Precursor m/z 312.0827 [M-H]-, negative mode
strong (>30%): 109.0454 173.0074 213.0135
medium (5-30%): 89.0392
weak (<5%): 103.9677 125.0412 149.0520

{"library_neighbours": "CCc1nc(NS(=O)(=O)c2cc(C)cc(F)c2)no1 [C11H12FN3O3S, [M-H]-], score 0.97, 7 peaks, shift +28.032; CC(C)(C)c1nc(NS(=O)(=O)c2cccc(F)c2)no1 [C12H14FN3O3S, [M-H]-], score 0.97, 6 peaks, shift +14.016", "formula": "C13H16FN3O3S", "fragments": "173.0074 C7H6FO2S-, 109.0454 C7H6F-, 89.0392 C7H5-", "smiles": "Cc1ccc(S(=O)(=O)Nc2noc(C(C)(C)C)n2)cc1F", "name": "N-(5-tert-butyl-1,2,4-oxadiazol-3-yl)-3-fluoro-4-methylbenzene-1-sulfonamide", "instrument": "Bruker timsTOF Pro 2", "collision_energy": "40 eV", "ccs": "172.8"}
